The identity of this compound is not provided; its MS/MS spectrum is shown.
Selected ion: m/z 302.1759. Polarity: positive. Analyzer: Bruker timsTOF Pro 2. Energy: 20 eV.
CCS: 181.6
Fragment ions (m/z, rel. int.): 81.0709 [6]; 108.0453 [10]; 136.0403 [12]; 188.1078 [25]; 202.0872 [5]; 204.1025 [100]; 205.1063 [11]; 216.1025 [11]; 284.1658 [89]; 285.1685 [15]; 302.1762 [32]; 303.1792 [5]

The [M+H]+ assignment implies a neutral mass of 302.1759 - 1.0073 = 301.1686 Da.
The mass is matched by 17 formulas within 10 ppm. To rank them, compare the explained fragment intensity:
C18H23NO3 +2.8 ppm, 89%
C11H20FN7O2 +7.9 ppm, 89%
C11H23N7OS +0.5 ppm, 80%
C8H21F2N7O3 +4.1 ppm, 80%
Fragment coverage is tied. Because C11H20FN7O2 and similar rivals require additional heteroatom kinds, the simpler C18H23NO3 is chosen (+2.8 ppm; RDBE 8).
MS2 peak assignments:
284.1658 C18H22NO2+, loss of water (H2O)
216.1025 C13H14NO2+, loss of C5H10O
204.1025 C12H14NO2+, loss of C6H10O
188.1078 C12H14NO+, loss of C6H10O2
136.0403 C7H6NO2+, loss of C11H18O
Pretty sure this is c1(NC(=O)C2CC=CC2)ccc(OC2CCCCC2O)cc1 - formula checks out as C18H23NO3.
